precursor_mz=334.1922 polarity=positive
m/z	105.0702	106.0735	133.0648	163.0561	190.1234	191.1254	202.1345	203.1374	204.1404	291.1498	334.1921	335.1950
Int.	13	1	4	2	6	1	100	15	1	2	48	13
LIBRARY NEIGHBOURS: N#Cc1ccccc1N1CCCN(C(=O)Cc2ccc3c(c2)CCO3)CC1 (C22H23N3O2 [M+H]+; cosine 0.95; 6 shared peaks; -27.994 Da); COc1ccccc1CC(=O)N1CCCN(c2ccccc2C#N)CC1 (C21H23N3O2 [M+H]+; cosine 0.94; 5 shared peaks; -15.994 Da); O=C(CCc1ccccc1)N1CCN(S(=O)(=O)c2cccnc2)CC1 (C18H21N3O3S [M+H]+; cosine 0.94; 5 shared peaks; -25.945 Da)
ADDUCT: [M+H]+
FORMULA: C21H23N3O
GROUPS: amide, aniline nitrogen, nitrile, benzene ring
SMILES: N#Cc1ccc(N2CCCN(C(=O)CCc3ccccc3)CC2)cc1
INSTRUMENT: Bruker timsTOF Pro 2
COLLISION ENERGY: 20 eV
CCS: 177.6
